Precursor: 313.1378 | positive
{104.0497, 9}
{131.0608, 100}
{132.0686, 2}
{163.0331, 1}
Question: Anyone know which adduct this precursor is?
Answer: [M+H]+
Question: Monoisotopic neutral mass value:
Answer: 312.1296
Question: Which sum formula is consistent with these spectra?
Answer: C18H20N2OS
Question: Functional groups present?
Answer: thioether, benzene ring, imidazole
Question: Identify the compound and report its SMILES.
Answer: C(CCOc1cccc(C)c1)SCc1nc2ccccc2[nH]1
Question: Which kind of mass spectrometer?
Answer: Orbitrap ID-X
Question: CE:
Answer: NCE 60%
